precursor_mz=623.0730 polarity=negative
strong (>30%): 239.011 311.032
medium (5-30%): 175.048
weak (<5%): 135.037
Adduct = [2M-H]-
Formula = C10H11F3N2O4S
Fragments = 239.011 C7H6F3N2O2S-
Smiles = N(C)(CCC(=O)O)S(=O)(=O)c1cccnc1C(F)(F)F
Instrument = Bruker timsTOF Pro 2
Collision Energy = stepped 20/40/60 eV
Ccs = 219.4
